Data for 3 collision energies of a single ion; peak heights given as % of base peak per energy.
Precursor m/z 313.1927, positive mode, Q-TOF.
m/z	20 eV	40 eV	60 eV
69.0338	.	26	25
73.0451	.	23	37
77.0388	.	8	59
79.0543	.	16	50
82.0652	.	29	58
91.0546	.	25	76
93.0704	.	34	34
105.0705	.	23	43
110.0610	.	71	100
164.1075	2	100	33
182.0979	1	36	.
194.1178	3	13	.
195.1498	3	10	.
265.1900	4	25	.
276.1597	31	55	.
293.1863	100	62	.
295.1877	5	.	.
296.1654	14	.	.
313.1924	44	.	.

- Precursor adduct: [M+H]+
- What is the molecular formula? C16H25FN2O3
- Enter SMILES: NC(=O)C1CCOC1CC1CCN(C(=O)C2(F)CCC2)CC1
- Compound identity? (2R,3R)-2-{[1-(1-fluorocyclobutanecarbonyl)piperidin-4-yl]methyl}oxolane-3-carboxamide
